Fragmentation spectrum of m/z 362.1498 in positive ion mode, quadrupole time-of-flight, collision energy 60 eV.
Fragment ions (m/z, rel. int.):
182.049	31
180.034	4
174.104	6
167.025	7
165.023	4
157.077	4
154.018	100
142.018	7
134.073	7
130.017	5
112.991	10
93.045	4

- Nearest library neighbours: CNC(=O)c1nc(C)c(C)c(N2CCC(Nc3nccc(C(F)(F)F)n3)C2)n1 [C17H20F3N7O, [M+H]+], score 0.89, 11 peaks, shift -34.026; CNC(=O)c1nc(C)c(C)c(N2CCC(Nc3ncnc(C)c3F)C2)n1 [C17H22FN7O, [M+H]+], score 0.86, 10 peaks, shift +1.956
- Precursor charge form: [M+H]+
- What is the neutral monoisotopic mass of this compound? 361.1418
- Elemental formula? C16H20ClN7O
- Product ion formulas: 182.049 C8H9ClN3+, 154.018 C6H5ClN3+, 142.018 C5H5ClN3+, 130.017 C4H5ClN3+, 112.991 C4H2ClN2+
- Inferred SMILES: CNC(=O)c1nc(C)c(C)c(N2CCC(Nc3ncc(Cl)cn3)C2)n1
- Compound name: 4-[(3R)-3-[(5-chloropyrimidin-2-yl)amino]pyrrolidin-1-yl]-N,5,6-trimethylpyrimidine-2-carboxamide
